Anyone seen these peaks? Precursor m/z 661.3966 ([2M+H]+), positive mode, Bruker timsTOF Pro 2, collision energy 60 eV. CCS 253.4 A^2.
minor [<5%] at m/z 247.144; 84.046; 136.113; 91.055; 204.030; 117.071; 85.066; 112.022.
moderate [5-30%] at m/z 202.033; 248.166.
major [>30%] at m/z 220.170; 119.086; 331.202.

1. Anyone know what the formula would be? C19H26N2O3
2. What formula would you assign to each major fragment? 331.202 C19H27N2O3+, 248.166 C15H22NO2+, 247.144 C14H19N2O2+, 220.170 C14H22NO+, 119.086 C9H11+
3. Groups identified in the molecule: amide, lactam, benzene ring
4. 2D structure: Cc1ccc(CCN(CC2CCCO2)C(=O)C2CCC(=O)N2)cc1
